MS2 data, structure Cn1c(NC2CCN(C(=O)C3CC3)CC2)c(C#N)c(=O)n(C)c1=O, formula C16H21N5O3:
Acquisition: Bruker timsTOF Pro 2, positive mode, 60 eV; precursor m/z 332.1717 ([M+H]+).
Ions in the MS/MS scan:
84.0811:100 181.0726:81 82.0294:24 69.0340:11 124.0519:6 107.0243:5 69.0452:3 82.0640:3 106.0647:2 125.0714:2 133.0750:2
